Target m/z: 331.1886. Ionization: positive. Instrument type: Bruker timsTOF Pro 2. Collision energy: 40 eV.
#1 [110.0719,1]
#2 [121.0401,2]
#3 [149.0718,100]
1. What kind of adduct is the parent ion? [M+H]+
2. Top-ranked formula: C16H22N6O2
3. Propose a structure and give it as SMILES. COC1CC(c2nc(C)n[nH]2)N(C(=O)c2cnn3c2CCCC3)C1
